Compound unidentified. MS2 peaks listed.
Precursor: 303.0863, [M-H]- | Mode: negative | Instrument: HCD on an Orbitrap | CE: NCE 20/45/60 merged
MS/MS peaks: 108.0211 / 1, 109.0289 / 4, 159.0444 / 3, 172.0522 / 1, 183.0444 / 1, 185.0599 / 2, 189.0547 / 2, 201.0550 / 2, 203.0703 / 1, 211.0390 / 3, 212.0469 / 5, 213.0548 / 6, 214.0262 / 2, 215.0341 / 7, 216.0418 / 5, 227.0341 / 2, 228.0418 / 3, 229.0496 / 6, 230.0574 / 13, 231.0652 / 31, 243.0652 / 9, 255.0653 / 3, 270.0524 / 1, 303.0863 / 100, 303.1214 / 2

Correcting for [M-H]-, the parent compound comes out at 303.0863 + 1.0073 = 304.0936 Da.
26 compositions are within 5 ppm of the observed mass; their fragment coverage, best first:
C16H16O6 -3.7 ppm, 100%
C8H19F2N4O2PS +0.4 ppm, 96%
C9H13FN6O5 +1.4 ppm, 96%
C10H17N4O5P -0.3 ppm, 95%
C7H15F3N6O2S +2.1 ppm, 93%
Most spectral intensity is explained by C16H16O6; it sits at -3.7 ppm with RDBE 9.
Reading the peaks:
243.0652 C14H11O4-, loss of C2H4O2
231.0652 C13H11O4-, loss of C3H4O2
230.0574 C13H10O4-, loss of C3H5O2
215.0341 C12H7O4-, loss of C4H8O2
213.0548 C13H9O3-, loss of C3H6O3
Everything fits (R)-7-(Hydroxymethyl)-7,8-dihydro-6H-dibenzo[b,d]oxocine-3,7,10,11-tetraol, C16H16O6, SMILES OCC1(O)COc2cc(O)ccc2-c2cc(O)c(O)cc2C1.
